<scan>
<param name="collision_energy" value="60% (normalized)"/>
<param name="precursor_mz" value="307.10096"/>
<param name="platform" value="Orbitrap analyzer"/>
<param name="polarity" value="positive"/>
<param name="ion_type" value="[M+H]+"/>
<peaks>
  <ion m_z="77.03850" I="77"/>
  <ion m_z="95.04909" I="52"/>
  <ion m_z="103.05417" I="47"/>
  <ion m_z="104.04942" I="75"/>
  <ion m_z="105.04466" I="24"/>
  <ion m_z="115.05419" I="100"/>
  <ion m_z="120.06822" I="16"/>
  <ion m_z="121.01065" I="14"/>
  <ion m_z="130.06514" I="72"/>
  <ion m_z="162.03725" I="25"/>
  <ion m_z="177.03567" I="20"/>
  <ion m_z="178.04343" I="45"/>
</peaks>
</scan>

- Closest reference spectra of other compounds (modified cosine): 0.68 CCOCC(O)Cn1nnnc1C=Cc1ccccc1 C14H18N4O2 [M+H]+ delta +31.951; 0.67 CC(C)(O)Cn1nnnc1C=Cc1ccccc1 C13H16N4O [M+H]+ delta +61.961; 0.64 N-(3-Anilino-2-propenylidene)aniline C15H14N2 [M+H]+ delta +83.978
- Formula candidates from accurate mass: C11H21F3O2S2 (+0.6 ppm), C17H14N4S (-0.8 ppm), C14H12F2N4O2 (+2.8 ppm), C11H16ClF5N2 (+4.8 ppm), C14H21ClFO2P (-4.9 ppm); 26 CHNOPSFCl formulas within 5 ppm
- What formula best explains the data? C17H14N4S
- Structurally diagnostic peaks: 77.03850 = phenyl
- Structural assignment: c1ccc(C2=CCNn3c(nnc3-c3ccccc3)S2)cc1
